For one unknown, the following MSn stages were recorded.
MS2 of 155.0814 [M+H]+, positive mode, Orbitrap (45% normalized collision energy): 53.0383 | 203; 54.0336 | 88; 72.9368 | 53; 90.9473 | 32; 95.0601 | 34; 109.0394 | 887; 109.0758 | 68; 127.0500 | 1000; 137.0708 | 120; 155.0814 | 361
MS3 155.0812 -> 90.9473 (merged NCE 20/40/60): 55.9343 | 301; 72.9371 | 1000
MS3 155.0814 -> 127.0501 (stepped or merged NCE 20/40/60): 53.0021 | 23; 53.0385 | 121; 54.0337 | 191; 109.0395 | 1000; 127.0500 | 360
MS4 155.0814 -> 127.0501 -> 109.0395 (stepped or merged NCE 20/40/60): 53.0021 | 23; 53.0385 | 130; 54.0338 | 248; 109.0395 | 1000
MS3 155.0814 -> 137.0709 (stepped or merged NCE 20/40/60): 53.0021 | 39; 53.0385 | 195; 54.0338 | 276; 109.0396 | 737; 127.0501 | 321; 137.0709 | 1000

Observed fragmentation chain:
C7H11N2O2+ -(C2H4)-> C5H7N2O2+ -(H2O)-> C5H5N2O+
C7H11N2O2+ -(H2O)-> C7H9N2O+
FORMULA	C7H10N2O2
SMILES	CCn1nc(C(=O)O)cc1C
